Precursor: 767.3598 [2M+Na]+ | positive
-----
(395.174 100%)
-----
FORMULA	C21H25FN2O3
FRAGMENTS	395.174 C21H25FN2NaO3+
INSTRUMENT	Bruker timsTOF Pro 2
COLLISION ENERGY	40 eV
CCS	259.5
